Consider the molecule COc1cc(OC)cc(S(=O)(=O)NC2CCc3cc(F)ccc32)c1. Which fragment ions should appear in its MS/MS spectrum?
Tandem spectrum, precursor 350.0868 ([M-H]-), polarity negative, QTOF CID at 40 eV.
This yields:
1) (108.0226 | 3)
2) (122.0252 | 7)
3) (122.0373 | 7)
4) (124.0179 | 3)
5) (133.0460 | 4)
6) (137.0485 | 27)
7) (137.0610 | 11)
8) (138.0323 | 4)
9) (139.0399 | 35)
10) (148.0568 | 7)
11) (152.0724 | 16)
12) (171.0000 | 3)
13) (187.0071 | 3)
14) (201.0113 | 66)
15) (216.0336 | 100)
